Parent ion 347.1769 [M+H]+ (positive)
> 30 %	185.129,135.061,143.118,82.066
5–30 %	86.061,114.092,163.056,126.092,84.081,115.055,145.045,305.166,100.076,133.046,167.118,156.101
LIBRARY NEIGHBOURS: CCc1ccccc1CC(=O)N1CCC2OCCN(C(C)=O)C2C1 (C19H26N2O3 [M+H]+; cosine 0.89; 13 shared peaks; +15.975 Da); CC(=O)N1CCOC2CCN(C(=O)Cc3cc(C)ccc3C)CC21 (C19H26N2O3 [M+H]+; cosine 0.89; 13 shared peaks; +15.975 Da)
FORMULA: C19H23FN2O3
DIAGNOSTIC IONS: 100.076 = methylene-morpholinium; 84.081 = tetrahydropyridinium (piperidine type)
NAME: 1-{4-acetyl-octahydro-2H-pyrido[4,3-b][1,4]oxazin-6-yl}-4-(2-fluorophenyl)but-3-en-1-one
SMILES: CC(=O)N1CCOC2CCN(C(=O)CC=Cc3ccccc3F)CC21
INSTRUMENT: Bruker timsTOF Pro 2
COLLISION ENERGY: 40 eV
CCS: 182.4
